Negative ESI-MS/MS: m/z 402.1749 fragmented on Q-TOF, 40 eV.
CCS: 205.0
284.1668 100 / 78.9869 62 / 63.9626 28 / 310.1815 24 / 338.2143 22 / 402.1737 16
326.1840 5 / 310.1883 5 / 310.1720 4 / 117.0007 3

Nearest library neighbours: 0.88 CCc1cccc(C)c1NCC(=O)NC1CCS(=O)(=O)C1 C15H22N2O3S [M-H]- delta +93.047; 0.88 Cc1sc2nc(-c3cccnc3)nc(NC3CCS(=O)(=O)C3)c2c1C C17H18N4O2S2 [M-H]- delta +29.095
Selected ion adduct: [M-H]-
Which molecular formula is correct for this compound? C22H29NO4S
Parent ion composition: C22H28NO4S-
Can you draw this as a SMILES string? COc1ccc(C23CC4CC(CC(C(=O)NC5CCS(=O)(=O)C5)(C4)C2)C3)cc1
